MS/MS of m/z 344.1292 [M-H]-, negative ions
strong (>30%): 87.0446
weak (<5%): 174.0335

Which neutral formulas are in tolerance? C14H23N3O5S (+1.8 ppm), C13H25ClFNO6 (+3.0 ppm), C14H23F4NO2S (-6.0 ppm), C16H21F2NO5 (-6.7 ppm); 64 CHNOPSFCl formulas within 10 ppm. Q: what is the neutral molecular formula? C14H23N3O5S. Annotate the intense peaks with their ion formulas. 87.0446 C4H7O2-. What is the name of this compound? 2-{1-[(1,2-dimethyl-1H-imidazol-4-yl)sulfonyl]-4-hydroxypiperidin-4-yl}-2-methylpropanoic acid. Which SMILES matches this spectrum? Cc1nc(S(=O)(=O)N2CCC(O)(C(C)(C)C(=O)O)CC2)cn1C. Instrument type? Bruker timsTOF Pro 2. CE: 40 eV. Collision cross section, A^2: 182.9.
